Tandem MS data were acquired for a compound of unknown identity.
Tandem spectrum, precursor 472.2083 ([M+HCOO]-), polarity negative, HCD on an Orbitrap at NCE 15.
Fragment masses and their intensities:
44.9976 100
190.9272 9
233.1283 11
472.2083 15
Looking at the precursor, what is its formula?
C24H30N3O7-
Which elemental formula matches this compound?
C23H29N3O5
Assigned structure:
CCOc1ccc(N2CC(CNC(=O)NCc3ccc(OC)c(OC)c3)CC2=O)cc1
